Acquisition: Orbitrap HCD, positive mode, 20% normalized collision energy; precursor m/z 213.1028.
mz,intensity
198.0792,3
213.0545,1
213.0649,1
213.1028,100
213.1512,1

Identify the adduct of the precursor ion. [M+H]+
Which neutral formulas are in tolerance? C5H14ClFN6 (+1.3 ppm), C13H12N2O (+2.6 ppm), C10H13FN2O2 (-2.7 ppm)
Top-ranked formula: C13H12N2O
Compound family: Alkaloids and derivatives / Harmala alkaloids
NPClassifier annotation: Alkaloids / Tryptophan alkaloids / Carboline alkaloids
Any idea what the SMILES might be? COc1ccc2c(c1)[nH]c1c(C)nccc12
Best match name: Harmine
